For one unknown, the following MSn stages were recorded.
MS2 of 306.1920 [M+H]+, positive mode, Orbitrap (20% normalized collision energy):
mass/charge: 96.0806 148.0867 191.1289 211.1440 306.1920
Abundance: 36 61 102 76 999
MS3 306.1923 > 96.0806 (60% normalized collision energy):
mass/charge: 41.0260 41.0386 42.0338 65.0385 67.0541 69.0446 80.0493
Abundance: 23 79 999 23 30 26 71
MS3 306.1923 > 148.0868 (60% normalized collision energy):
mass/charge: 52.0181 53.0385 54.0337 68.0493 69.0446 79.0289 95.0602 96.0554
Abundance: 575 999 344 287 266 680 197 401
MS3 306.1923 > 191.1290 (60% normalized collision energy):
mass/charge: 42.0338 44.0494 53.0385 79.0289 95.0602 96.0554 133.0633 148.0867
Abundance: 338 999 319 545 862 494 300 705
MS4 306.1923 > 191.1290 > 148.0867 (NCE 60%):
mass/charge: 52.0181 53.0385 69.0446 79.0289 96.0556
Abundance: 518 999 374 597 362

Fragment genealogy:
C15H24N5O2+ -(C9H14N4O2)-> C6H10N+
C15H24N5O2+ -(C7H14N2O2)-> C8H10N3+
C15H24N5O2+ -(C5H9NO2)-> C10H15N4+ -(C2H5N)-> C8H10N3+
Q: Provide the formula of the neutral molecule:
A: C15H23N5O2
Q: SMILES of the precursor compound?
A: O=C(CN1CCC(Nc2ccncn2)CC1)N1CCOCC1
